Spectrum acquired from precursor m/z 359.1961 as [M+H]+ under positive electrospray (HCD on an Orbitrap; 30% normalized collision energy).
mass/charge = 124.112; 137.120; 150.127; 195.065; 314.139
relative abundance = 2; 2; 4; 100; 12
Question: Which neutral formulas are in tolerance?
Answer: C12H30N4O6S (+0.6 ppm), C20H26N2O4 (-1.2 ppm), C15H26F4N2O3 (+2.4 ppm), C13H23FN8O3 (+3.1 ppm), C15H29F3N2O2S (-3.8 ppm); 27 CHNOPSFCl formulas within 5 ppm
Question: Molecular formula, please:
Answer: C20H26N2O4
Question: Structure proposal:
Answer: COc1cc(C(=O)NCC(c2ccccc2)N(C)C)cc(OC)c1OC
